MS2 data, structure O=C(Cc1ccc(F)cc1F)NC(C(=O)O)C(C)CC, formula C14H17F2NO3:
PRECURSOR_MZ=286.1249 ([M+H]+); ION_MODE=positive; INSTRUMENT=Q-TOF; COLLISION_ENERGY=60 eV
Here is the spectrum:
77.039 (2.7)
86.097 (6.8)
101.020 (13.3)
107.030 (9.6)
127.036 (100.0)
CCS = 160.0
